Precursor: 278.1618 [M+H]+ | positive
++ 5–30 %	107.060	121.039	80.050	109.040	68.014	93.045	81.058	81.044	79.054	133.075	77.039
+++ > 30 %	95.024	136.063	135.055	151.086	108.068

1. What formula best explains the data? C13H19N5O2
2. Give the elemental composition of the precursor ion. C13H20N5O2+
3. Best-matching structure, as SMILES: Cc1nc(C(C)NC(=O)c2c[nH]nc2C(C)(C)C)no1
4. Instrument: Bruker timsTOF Pro 2
5. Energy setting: 60 eV
6. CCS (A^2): 253.9
